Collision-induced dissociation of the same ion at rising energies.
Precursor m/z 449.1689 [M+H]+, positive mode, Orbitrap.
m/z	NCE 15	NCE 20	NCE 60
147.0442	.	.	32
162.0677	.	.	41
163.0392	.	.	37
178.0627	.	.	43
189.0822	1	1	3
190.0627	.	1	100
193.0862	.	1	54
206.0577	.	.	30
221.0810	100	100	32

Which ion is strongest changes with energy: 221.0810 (C12H13O4+) at the low end, 190.0627 (C11H10O3+) at the high end.
- What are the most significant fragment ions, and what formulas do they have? 221.0810 C12H13O4+; 206.0577 C11H10O4+; 193.0862 C11H13O3+; 190.0627 C11H10O3+; 178.0627 C10H10O3+; 163.0392 C9H7O3+; 162.0677 C10H10O2+; 147.0442 C9H7O2+
- What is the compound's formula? C23H23F3N2O4
- Enter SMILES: COc1cc(C=CC(=O)NCCn2c(C(F)(F)F)cc3ccccc32)cc(OC)c1OC
- Name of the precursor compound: TG6-10-1
